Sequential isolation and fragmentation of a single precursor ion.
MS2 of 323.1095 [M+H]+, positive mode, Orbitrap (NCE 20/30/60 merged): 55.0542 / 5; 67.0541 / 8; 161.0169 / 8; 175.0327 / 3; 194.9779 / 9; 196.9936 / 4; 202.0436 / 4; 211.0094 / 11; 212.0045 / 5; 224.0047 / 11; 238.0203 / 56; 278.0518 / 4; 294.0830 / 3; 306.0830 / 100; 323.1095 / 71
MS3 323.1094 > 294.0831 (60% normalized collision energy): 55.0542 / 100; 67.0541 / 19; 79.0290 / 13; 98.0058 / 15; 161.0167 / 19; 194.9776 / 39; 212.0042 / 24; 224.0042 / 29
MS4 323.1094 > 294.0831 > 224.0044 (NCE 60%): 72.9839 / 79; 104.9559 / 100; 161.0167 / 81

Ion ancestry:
C15H20ClN4S+ -(CH3N)-> C14H17ClN3S+ -(C5H10)-> C9H7ClN3S+
FORMULA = C15H19ClN4S
SMILES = c1cc(Cl)sc1-c1ccc(N2CCCC(C(C)N)C2)nn1
